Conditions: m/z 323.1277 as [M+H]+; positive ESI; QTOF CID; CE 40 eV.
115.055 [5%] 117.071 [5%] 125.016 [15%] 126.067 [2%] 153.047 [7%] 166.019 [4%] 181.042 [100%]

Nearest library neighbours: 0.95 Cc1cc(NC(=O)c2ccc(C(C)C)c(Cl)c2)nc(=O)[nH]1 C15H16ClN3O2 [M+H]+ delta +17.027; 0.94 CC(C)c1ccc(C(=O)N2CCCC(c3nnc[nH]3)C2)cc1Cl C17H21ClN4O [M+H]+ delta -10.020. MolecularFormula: C15H19ClN4O2. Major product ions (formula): 181.042 C10H10ClO+; 153.047 C9H10Cl+; 125.016 C7H6Cl+. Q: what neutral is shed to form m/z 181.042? C5H10N4O. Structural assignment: CC(C)c1ccc(C(=O)NCCCc2nc(=O)[nH][nH]2)cc1Cl.
